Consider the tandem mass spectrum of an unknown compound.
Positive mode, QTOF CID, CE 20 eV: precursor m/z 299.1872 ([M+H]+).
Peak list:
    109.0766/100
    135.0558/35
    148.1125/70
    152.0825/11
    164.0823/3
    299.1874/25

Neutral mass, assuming [M+H]+: 299.1872 - 1.0073 = 298.1799 Da.
Considering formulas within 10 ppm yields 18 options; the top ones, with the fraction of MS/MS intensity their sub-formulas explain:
C17H22N4O +1.9 ppm, 100%
C14H23FN4O2 -1.9 ppm, 100%
C15H27N2O2P -3.7 ppm, 94%
C14H26N4OS -9.4 ppm, 100%
Parsimony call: C17H22N4O (+1.9 ppm, RDBE 9) beats C14H23FN4O2, which covers the fragments equally but needs more heteroatom kinds.
Major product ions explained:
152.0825 C7H10N3O+, loss of C10H13N
148.1125 C10H14N+, loss of C7H9N3O
135.0558 C7H7N2O+, loss of C10H16N2
109.0766 C6H9N2+, loss of C11H14N2O
Assign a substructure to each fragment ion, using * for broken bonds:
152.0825 *NC(=O)Nc1ccncc1C
148.1125 *Cc1ccc(NCCC)cc1
135.0558 *C(=O)Nc1ccncc1C
109.0766 *Nc1ccncc1C
In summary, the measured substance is CCCNc1ccc(CNC(=O)Nc2ccncc2C)cc1, of composition C17H22N4O.
